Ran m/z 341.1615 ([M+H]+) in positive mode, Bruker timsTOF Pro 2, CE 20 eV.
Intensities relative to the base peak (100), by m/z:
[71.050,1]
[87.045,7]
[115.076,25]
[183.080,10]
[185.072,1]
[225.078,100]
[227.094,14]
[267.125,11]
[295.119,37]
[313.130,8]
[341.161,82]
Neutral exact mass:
340.1535
Label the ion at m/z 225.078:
C12H9N4O+
Losses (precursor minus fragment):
C2H6O (ethanol) to 295.119; C3H6O2 (C3H6O2 (methyl acetate or propionic acid)) to 267.125
Which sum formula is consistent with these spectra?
C18H20N4O3
In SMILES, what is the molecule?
CCOC1(c2nnc(-c3cnn(-c4ccccc4C)c3)o2)CCOC1
